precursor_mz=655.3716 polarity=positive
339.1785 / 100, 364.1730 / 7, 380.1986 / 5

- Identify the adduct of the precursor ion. [2M+Na]+
- Neutral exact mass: 316.1899
- So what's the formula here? C17H24N4O2
- MS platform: Bruker timsTOF Pro 2
- Collision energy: 40 eV
- CCS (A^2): 253.2
